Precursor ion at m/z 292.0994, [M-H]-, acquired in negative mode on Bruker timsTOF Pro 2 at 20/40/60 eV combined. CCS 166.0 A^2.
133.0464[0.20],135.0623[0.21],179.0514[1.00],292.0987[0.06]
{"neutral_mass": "293.1063", "candidate_formulas": "C15H16FNO4 (+1.2 ppm), C8H16FN7O2S (-1.2 ppm), C11H15N7OS (+2.7 ppm), C9H18F3NO6 (-6.6 ppm), C6H15F4N7S (+7.2 ppm); 30 CHNOPSFCl formulas within 10 ppm", "formula": "C15H16FNO4", "smiles": "OC(=O)C1COCCN1C(=O)C1CC1c1ccc(F)cc1"}
